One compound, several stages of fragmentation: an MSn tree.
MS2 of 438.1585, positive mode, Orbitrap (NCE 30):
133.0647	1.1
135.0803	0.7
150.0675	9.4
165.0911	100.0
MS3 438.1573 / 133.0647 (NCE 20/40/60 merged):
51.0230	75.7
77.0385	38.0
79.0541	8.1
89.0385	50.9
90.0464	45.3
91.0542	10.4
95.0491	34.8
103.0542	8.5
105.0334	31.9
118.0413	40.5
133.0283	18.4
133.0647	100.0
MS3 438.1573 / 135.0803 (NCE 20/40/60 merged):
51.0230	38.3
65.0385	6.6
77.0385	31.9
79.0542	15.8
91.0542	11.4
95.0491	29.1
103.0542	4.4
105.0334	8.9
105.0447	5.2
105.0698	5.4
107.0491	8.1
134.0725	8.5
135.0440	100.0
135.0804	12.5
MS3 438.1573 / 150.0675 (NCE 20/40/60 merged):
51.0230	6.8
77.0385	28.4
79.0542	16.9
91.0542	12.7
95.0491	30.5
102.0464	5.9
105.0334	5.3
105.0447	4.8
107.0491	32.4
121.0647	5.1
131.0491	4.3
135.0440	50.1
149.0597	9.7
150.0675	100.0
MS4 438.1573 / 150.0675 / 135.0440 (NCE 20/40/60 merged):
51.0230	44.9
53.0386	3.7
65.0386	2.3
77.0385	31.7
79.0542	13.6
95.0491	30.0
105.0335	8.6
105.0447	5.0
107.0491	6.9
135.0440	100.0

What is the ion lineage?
C22H21FN5O4+, minus C13H12FN5O3 gives C9H9O+
C22H21FN5O4+, minus C13H10FN5O3 gives C9H11O+
1. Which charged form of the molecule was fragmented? [M+H]+
2. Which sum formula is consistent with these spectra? C22H20FN5O4
3. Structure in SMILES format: COc1ccc(CCNc2ncc3c(=O)n(-c4cccc(F)c4)c(=O)[nH]c3n2)cc1OC
